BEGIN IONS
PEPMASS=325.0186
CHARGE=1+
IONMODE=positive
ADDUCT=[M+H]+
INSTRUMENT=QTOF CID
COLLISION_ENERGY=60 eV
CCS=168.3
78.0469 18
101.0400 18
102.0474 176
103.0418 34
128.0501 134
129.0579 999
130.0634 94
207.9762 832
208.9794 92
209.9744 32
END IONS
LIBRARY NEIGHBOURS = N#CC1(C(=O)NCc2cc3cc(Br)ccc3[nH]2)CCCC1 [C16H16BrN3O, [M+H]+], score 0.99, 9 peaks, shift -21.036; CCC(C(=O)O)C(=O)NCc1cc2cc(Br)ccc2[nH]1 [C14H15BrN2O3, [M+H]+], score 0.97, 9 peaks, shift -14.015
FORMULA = C13H13BrN2O3
RDBE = 8
SMILES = c1(Br)ccc2c(CC(=O)NCC(=O)OC)c[nH]c2c1
